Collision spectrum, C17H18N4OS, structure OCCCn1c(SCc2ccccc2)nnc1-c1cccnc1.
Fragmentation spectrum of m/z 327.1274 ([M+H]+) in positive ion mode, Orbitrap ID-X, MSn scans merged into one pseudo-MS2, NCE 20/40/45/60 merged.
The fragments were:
# strong (over 30%)
91.054 327.127 65.038
# medium (5 to 30%)
203.093 63.023
# weak (up to 5%)
51.023 175.061 191.038
